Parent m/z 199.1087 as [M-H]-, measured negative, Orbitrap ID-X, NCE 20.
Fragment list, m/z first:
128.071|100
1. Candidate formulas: C9H16N2O3 (-0.6 ppm)
2. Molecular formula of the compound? C9H16N2O3
3. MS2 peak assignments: 128.071 C6H10NO2-
4. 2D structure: O=C(NCC)NC1(C(=O)O)CCCC1
